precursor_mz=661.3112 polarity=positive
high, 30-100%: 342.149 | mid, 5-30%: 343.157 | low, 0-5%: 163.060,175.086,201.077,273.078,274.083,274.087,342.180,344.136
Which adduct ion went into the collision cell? [2M+Na]+
Exact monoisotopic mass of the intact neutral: 319.1606
What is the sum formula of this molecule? C18H25NO2S
Major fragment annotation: 274.087 C13H17NNaO2S+
Identify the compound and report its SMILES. Cc1ccc(SC2CCCC2)c(C(=O)N2CCC(O)CC2)c1
Instrument: Bruker timsTOF Pro 2
Collision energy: 60 eV
CCS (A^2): 264.0
